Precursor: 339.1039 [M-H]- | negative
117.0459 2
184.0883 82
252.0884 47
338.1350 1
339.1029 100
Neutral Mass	340.1106
Formula	C16H16N6OS
Fragments	184.0883 C11H10N3-
Smiles	CCc1nnc(NC(=O)c2nc(C3CC3)n(-c3ccccc3)n2)s1
Instrument	Bruker timsTOF Pro 2
Collision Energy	20/40/60 eV combined
Ccs	196.2
